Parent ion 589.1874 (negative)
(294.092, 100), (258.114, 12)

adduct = [2M-H]-
formula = C15H18ClNO3
precursor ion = C30H35Cl2N2O6-
groups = amide, phenol, alcohol, benzene ring, pyrrolidine, aryl chloride
name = 2-(2-chloro-4-hydroxyphenyl)-1-{4-hydroxy-octahydrocyclopenta[c]pyrrol-2-yl}ethan-1-one
smiles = O=C(Cc1ccc(O)cc1Cl)N1CC2CCC(O)C2C1
instrument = Bruker timsTOF Pro 2
collision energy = 20/40/60 eV combined
ccs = 224.0
